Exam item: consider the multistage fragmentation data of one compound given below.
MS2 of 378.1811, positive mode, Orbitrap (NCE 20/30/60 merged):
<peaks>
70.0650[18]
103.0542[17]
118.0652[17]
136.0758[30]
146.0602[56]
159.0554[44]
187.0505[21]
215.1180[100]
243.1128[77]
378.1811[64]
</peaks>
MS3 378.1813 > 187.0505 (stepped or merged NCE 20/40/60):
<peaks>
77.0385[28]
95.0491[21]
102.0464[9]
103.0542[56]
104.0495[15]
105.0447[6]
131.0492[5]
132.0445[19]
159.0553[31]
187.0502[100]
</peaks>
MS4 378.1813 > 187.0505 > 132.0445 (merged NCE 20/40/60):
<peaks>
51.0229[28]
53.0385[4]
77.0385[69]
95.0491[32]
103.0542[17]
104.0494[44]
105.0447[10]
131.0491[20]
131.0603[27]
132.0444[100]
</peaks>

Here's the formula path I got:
C22H24N3O3+ -(C12H17NO)-> C10H7N2O2+ -(C2HNO)-> C8H6NO+
Adduct: [M+H]+
Formula: C22H23N3O3
Smiles: CC(C)Cn1nc(CC(=O)NCC(=O)c2ccccc2)c2ccccc2c1=O
Name: EiM08-38448
